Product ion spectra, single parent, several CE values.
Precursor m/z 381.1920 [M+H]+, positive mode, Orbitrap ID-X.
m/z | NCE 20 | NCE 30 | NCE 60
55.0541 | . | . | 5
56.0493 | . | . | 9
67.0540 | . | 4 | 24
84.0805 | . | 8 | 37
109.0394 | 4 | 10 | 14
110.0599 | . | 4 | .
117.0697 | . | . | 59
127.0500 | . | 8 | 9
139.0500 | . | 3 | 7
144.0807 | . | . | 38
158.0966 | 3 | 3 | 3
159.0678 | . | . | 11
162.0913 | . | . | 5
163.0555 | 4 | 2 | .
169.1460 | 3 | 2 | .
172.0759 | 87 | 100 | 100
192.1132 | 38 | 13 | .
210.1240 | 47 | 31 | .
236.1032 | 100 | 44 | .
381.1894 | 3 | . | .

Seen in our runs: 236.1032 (C11H14N3O3+) tops the low-energy scan, 172.0759 (C11H10NO+) tops the high-energy scan.
{"fragments": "236.1032 C11H14N3O3+; 210.1240 C10H16N3O2+; 192.1132 C10H14N3O+; 172.0759 C11H10NO+; 159.0678 C10H9NO+; 144.0807 C10H10N+; 109.0394 C5H5N2O+; 84.0805 C5H10N+", "formula": "C21H24N4O3", "smiles": "Cc1cc(C)c2cc(C(=O)N3CCC(n4ncc(C(=O)O)c4C)CC3)[nH]c2c1"}
